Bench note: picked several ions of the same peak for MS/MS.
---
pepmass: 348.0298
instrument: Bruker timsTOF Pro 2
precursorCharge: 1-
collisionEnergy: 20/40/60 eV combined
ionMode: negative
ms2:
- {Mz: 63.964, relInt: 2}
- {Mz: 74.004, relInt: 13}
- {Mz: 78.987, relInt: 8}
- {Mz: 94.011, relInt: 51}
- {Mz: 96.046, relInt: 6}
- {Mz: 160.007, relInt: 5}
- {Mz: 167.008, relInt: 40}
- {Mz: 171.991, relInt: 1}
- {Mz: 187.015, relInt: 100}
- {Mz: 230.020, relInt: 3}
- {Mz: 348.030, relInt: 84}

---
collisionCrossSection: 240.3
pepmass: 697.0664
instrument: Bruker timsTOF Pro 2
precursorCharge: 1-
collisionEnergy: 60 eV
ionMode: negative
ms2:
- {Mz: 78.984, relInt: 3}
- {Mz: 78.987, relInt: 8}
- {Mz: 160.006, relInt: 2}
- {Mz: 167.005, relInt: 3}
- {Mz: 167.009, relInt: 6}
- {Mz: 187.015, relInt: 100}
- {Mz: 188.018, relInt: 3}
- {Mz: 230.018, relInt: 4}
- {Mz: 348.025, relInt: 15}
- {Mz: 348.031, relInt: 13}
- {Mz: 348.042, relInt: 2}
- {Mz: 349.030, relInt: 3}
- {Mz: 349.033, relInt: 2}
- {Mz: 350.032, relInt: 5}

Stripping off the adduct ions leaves 349.0371 from 348.0298 as [M-H]-; 349.0368 from 697.0664 as [2M-H]-.
formula: C12H13F2N3O3S2
fragments: from the [M-H]- precursor, 167.008 C7H4FN2S-, 96.046 C5H6NO-, 78.987 CH3O2S-
name: 3-(difluoromethyl)-N-(1,1-dioxo-1lambda6-thiolan-3-yl)-1-methyl-1H-thieno[2,3-c]pyrazole-5-carboxamide
smiles: Cn1nc(C(F)F)c2cc(C(=O)NC3CCS(=O)(=O)C3)sc21
